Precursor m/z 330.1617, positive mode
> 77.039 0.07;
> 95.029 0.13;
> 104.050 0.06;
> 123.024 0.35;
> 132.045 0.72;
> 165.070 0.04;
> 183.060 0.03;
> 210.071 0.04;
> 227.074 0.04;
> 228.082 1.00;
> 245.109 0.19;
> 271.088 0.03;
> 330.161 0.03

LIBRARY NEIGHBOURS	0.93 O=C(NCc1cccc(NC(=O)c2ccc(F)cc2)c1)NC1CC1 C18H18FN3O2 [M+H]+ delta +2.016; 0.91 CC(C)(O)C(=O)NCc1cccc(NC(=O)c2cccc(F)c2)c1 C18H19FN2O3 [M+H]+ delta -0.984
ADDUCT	[M+H]+
FORMULA	C18H20FN3O2
FRAGMENTS	228.082 C14H11FNO+; 132.045 C8H6NO+; 123.024 C7H4FO+
NAME	4-fluoro-N-[3-({[(propan-2-yl)carbamoyl]amino}methyl)phenyl]benzamide
SMILES	CC(C)NC(=O)NCc1cccc(NC(=O)c2ccc(F)cc2)c1
INSTRUMENT	Bruker timsTOF Pro 2
COLLISION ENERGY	20/40/60 eV combined
CCS	179.3
